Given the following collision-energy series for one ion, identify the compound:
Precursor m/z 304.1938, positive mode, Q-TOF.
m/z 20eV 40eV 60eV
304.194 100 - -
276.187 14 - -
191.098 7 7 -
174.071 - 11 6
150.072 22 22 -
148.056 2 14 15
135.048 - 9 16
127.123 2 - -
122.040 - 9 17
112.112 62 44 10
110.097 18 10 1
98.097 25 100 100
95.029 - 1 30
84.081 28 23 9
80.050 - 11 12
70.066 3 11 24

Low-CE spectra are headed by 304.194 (C16H23FN5+); high-CE spectra are headed by 98.097 (C6H12N+).
{"adduct": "[M+H]+", "formula": "C16H22FN5", "smiles": "CC1CC(NCc2cn(-c3ccc(F)cc3)nn2)CCN1C"}
